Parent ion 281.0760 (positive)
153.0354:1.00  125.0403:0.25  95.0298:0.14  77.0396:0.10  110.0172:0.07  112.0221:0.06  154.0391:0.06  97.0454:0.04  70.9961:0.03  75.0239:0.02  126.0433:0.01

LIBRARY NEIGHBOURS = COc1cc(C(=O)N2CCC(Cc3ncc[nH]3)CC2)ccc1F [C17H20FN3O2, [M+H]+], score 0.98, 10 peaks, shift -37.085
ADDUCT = [M+H]+
CANDIDATE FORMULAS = C5H15ClF2N6OS (+0.9 ppm), C13H13FN2O2S (+2.0 ppm), C10H17ClF4S (+4.1 ppm), C8H16N4O3S2 (+8.4 ppm); 43 CHNOPSFCl formulas within 10 ppm
FORMULA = C13H13FN2O2S
FRAGMENTS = 153.0354 C8H6FO2+, 125.0403 C7H6FO+, 112.0221 C5H6NS+, 110.0172 C6H3FO+, 95.0298 C6H4F+
SMILES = c1(C)nc(CNC(=O)c2ccc(OC)c(F)c2)cs1
INSTRUMENT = Bruker timsTOF Pro 2
COLLISION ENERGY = 40 eV
CCS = 163.6
